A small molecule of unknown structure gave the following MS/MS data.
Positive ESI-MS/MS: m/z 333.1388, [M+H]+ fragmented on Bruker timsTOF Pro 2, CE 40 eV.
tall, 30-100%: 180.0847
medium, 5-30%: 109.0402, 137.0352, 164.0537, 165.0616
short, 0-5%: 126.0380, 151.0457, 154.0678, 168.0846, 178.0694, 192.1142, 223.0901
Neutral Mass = 332.1307
Precursor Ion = C16H21N4O2S+
Fragments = 180.0847 C10H14NS+; 165.0616 C9H11NS+; 137.0352 C6H5N2O2+
Formula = C16H20N4O2S
Rdbe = 9
Groups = amide, methoxy, piperidine, thiazole
Smiles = c1(C(=O)N2CCCC(c3nc(CC)cs3)C2)ccc(OC)nn1
